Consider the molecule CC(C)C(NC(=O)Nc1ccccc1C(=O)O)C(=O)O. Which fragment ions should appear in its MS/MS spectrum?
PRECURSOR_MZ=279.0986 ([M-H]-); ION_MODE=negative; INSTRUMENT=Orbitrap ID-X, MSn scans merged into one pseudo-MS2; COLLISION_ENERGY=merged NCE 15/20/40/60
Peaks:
41.998: 67 CNO-
68.050: 20 C4H6N-
92.050: 100 C6H6N-
99.045: 13 C5H7O2-
118.029: 57 C7H4NO-
136.040: 40 C7H6NO2-
142.050: 81 C6H8NO3-
162.019: 26 C8H4NO3-
